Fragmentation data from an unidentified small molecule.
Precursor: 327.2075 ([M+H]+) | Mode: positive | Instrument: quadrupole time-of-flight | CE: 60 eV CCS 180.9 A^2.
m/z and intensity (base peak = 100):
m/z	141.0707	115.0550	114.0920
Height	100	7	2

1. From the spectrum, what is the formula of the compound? C20H26N2O2
2. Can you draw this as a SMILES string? O=C(Cc1ccc2ccccc2c1)NCCCN1CCC(O)CC1
3. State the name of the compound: N-[3-(4-hydroxypiperidin-1-yl)propyl]-2-(naphthalen-2-yl)acetamide
